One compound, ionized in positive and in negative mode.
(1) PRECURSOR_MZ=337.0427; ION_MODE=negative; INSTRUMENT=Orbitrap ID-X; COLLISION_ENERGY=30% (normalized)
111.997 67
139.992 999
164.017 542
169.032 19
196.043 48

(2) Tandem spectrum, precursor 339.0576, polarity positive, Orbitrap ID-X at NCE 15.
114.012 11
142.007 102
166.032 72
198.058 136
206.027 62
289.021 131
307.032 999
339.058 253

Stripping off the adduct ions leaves 338.0500 from 337.0427 as [M-H]-, 338.0503 from 339.0576 as [M+H]+.
From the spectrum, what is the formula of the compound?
C13H14N4O3S2
Assign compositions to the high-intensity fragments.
from the [M+H]+ precursor, 307.032 C12H11N4O2S2+; 289.021 C12H9N4OS2+; 198.058 C9H12NO2S+; 166.032 C8H8NOS+; 142.007 C4H4N3OS+
Any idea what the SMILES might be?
O(C)C(=O)c1c(NC(=O)CSc2ncn[nH]2)sc2c1CCC2
Best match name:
methyl 2-{[(1H-1,2,4-triazol-3-ylsulfanyl)acetyl]amino}-5,6-dihydro-4H-cyclopenta[b]thiophene-3-carboxylate
